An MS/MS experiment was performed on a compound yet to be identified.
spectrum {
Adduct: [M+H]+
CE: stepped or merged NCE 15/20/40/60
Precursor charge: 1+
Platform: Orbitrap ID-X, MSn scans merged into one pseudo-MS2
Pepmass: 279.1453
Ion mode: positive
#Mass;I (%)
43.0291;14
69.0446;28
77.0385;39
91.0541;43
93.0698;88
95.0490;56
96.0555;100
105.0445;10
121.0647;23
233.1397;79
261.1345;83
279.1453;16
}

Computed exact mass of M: 278.1379. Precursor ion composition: C13H19N4O3+. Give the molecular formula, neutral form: C13H18N4O3. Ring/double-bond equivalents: 7. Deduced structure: Cn1ncc(CNC(=O)C2(C(=O)O)CC3(CCC3)C2)n1.
